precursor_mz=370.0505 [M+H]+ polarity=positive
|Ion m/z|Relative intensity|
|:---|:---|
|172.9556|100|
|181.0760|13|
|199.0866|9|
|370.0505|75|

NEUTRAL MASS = 369.0436
CANDIDATE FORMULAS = C19H13Cl2N3O (-0.9 ppm), C10H15ClF3NO8 (-1.6 ppm), C11H16ClF4NO4S (+2.0 ppm), C17H11N3O5S (+3.5 ppm), C8H13F5N5O2PS (-4.2 ppm); 77 CHNOPSFCl formulas within 5 ppm
FORMULA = C19H13Cl2N3O
FRAGMENTS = 181.0760 C12H9N2+; 172.9556 C7H3Cl2O+
SMILES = O=C(NN=C(c1ccccc1)c1cccnc1)c1ccc(Cl)cc1Cl
INSTRUMENT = Orbitrap ID-X
COLLISION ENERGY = 20% (normalized)
